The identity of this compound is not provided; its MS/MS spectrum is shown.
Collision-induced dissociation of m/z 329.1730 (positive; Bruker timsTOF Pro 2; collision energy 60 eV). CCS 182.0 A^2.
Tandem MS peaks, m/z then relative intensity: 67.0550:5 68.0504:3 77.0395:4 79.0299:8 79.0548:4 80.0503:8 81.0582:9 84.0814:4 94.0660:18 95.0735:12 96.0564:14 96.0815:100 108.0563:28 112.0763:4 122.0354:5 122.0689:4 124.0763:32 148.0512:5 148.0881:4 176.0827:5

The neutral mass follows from [M+H]+ as 329.1730 - 1.0073 = 328.1657 Da.
Of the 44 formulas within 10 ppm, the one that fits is C16H20N6O2 (+2.9 ppm, RDBE 10).
Reading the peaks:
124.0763 C7H10NO+, loss of C9H11N5O
108.0563 C5H6N3+, loss of C11H15N3O2
96.0815 C6H10N+, loss of C10H11N5O2
96.0564 C4H6N3+, loss of C12H15N3O2
94.0660 C6H8N+, loss of C10H13N5O2
Substructures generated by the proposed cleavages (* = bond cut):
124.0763 *CN1CCC(C(*)=O)CC1
96.0815 *CN1CCC(*)CC1
96.0564 *Nc1ncccn1
94.0660 *CN1CCC(*)CC1
The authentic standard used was 1-[(5-cyclopropyl-1,2,4-oxadiazol-3-yl)methyl]-N-(pyrimidin-2-yl)piperidine-4-carboxamide, C16H20N6O2, SMILES O=C(Nc1ncccn1)C1CCN(Cc2noc(C3CC3)n2)CC1.
